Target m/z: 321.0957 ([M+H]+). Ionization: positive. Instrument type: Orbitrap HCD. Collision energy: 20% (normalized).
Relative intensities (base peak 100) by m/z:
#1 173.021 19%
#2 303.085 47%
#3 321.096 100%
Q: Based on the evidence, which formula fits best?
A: C15H11F3N4O
Q: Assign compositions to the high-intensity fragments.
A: 303.085 C15H10F3N4+, 173.021 C8H4F3O+
Q: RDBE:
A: 11
Q: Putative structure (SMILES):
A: Cc1nc2c(NC(=O)c3cccc(C(F)(F)F)c3)cccn2n1
Q: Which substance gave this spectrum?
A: N-{2-METHYL-[1,2,4]TRIAZOLO[1,5-A]PYRIDIN-8-YL}-3-(TRIFLUOROMETHYL)BENZAMIDE
